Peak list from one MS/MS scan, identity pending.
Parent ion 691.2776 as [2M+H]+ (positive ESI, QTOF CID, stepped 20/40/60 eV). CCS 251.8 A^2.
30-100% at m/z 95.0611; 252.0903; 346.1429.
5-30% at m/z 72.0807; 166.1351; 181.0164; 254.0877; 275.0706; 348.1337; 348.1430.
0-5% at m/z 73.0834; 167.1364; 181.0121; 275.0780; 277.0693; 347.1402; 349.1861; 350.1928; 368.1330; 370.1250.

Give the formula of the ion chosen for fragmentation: C34H41Cl2N10O2+. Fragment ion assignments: 346.1429 C17H21ClN5O+; 252.0903 C12H15ClN3O+; 181.0164 C8H6ClN2O+; 95.0611 C5H7N2+; 72.0807 C4H10N+. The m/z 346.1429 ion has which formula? C17H21ClN5O+. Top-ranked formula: C17H20ClN5O. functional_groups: tertiary amine; benzene ring; pyrazole; aryl chloride. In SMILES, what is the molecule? CCCN(Cc1nnc(-c2ccccc2Cl)o1)Cc1c[nH]nc1C.
